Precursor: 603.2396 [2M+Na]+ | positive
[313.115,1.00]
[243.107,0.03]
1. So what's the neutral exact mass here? 290.1242
2. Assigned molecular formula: C13H17F3N2O2
3. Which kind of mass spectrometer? Bruker timsTOF Pro 2
4. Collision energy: stepped 20/40 eV
5. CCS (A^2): 248.0
